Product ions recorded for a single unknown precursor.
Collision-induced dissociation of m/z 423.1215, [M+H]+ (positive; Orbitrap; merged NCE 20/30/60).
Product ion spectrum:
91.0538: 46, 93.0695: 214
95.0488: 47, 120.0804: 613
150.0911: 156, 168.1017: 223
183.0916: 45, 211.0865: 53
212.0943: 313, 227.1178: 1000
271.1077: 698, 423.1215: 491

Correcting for [M+H]+, the parent compound comes out at 423.1215 - 1.0073 = 422.1142 Da.
Formula: C22H19ClN4O3, -0.8 ppm, RDBE 15 (one of 119 candidates at 5 ppm).
Main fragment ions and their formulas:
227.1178 C14H15N2O+, loss of C8H5ClN2O2
211.0865 C13H11N2O+, loss of C9H9ClN2O2
183.0916 C12H11N2+, loss of C10H9ClN2O3
150.0911 C9H12NO+, loss of C13H8ClN3O2
120.0804 C8H10N+, loss of C14H10ClN3O3
91.0538 C7H7+, loss of C15H13ClN4O3
Explained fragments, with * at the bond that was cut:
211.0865 *c1c(C)cnc(Cn2cccc(*)c2=O)c1C
150.0911 *Cc1ncc(C)c(OC)c1C
120.0804 *Cc1ncc(C)c(*)c1C
Final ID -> o1nc(-c2ccccc2Cl)nc1-c1cccn(Cc2ncc(C)c(OC)c2C)c1=O | C22H19ClN4O3
